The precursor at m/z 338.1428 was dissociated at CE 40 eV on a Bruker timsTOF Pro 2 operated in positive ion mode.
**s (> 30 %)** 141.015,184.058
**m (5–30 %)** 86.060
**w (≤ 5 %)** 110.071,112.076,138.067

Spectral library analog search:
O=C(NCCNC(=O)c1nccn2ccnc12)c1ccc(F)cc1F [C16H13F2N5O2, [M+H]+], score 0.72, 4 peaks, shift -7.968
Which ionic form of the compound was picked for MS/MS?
[M+H]+
From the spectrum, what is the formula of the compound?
C15H17F2N5O2
Annotated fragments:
184.058 C9H8F2NO+; 141.015 C7H3F2O+; 86.060 C4H8NO+
Index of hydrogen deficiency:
9
Molecular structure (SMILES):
N(CCNC(=O)CCCn1cncn1)C(=O)c1ccc(F)cc1F
Putative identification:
N-{2-[(2,4-difluorophenyl)formamido]ethyl}-4-(1H-1,2,4-triazol-1-yl)butanamide
